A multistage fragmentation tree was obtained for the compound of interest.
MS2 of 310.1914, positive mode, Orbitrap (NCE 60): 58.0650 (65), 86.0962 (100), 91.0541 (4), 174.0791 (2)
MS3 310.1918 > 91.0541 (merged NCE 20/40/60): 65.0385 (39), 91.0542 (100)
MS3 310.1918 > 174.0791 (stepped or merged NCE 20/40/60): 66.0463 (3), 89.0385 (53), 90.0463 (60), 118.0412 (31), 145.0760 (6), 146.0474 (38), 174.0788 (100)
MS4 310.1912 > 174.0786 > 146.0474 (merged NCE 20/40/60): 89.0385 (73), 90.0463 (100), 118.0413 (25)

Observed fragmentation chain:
C19H24N3O+ -(C12H17N3O)-> C7H7+
C19H24N3O+ -(C9H14N)-> C10H10N2O+ -(C2H4)-> C8H6N2O+
Adduct: [M+H]+
Formula: C19H23N3O
Name: Benzydamine
Smiles: CN(C)CCCOc1nn(Cc2ccccc2)c2ccccc12
